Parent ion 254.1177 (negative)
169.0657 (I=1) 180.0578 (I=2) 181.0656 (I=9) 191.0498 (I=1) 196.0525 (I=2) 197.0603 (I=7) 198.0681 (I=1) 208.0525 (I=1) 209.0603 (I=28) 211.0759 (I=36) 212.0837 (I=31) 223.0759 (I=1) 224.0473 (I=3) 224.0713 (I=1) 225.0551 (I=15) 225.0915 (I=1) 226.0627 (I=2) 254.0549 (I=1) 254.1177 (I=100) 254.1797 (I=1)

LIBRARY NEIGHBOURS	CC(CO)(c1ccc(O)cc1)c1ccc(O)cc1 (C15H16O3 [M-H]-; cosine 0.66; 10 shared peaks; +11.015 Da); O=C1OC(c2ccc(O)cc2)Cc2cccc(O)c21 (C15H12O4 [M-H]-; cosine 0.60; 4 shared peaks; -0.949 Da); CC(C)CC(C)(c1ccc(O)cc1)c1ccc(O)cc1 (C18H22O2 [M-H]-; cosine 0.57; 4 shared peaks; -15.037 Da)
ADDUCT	[M-H]-
FORMULA	C16H17NO2
PRECURSOR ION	C16H16NO2-
CLASS	Organoheterocyclic compounds / Benzazepines
SMILES	c12cc(O)c(O)cc1CCNCC2c1ccccc1
INSTRUMENT	Orbitrap ID-X, MSn scans merged into one pseudo-MS2
COLLISION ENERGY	merged NCE 20/40/45/60
